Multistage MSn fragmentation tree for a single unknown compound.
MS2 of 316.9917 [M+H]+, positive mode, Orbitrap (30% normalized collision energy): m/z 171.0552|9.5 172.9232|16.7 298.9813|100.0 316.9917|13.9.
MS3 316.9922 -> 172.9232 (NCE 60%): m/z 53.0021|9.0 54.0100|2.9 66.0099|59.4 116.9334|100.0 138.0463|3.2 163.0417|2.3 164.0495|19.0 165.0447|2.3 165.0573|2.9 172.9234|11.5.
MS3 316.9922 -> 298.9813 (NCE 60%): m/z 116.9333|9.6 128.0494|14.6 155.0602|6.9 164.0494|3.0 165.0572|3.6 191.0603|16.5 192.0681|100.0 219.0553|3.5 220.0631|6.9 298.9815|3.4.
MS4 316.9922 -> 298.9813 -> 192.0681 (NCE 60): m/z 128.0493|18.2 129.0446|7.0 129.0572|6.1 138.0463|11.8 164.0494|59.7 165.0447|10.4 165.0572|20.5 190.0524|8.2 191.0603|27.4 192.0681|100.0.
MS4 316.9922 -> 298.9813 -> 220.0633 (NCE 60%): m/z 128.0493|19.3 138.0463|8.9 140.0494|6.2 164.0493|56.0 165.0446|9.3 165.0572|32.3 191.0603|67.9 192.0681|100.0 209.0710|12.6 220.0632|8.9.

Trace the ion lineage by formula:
C14H10BrN2O2+ -(C9H8N2)-> C5H2BrO2+
C14H10BrN2O2+ -(H2O)-> C14H8BrN2O+ -(CBrO)-> C13H8N2+
C14H10BrN2O2+ -(H2O)-> C14H8BrN2O+ -(Br)-> C14H8N2O+
formula	C14H9BrN2O2
smiles	O=C(Nc1cccc2cccnc12)c1ccc(Br)o1
